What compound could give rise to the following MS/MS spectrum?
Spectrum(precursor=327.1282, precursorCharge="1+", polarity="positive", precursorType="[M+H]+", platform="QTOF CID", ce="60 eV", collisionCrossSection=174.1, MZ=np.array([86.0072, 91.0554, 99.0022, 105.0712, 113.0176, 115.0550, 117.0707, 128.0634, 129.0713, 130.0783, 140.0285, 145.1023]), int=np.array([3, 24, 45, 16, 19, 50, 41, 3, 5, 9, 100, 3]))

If [M+H]+ is correct, the neutral compound is 327.1282 - 1.0073 = 326.1209 Da.
54 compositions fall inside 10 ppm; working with C17H18N4OS (+2.4 ppm; RDBE 11).
Working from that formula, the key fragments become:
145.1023 C11H13+, loss of C6H6N4OS
140.0285 C5H6N3S+, loss of C12H13NO
130.0783 C10H10+, loss of C7H9N4OS
129.0713 C10H9+, loss of C7H10N4OS
117.0707 C9H9+, loss of C8H10N4OS
115.0550 C9H7+, loss of C8H12N4OS
113.0176 C4H5N2S+, loss of C13H14N2O
105.0712 C8H9+, loss of C9H10N4OS
91.0554 C7H7+, loss of C10H12N4OS
Here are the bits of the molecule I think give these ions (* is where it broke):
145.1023 *C1(c2ccccc2C)CCC1
140.0285 *Nc1snc(C)c1C#N
130.0783 *c1ccccc1C1(*)CCC1
129.0713 *c1ccccc1C1(*)CCC1
Note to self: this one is Cc1ccccc1C1(NC(=O)Nc2snc(C)c2C#N)CCC1, C17H18N4OS.
